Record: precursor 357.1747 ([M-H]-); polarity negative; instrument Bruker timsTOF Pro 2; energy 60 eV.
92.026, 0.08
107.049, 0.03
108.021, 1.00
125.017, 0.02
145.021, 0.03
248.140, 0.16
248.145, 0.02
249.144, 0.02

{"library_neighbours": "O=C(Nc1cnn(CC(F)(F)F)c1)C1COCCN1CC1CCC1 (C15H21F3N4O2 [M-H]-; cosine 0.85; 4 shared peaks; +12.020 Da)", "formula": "C16H24F2N4O3", "fragments": "248.140 C13H18N3O2-; 92.026 C4H2N3-", "smiles": "O=C(Nc1cnn(CC(F)F)c1)N1CCC(OCC2CCCO2)CC1"}
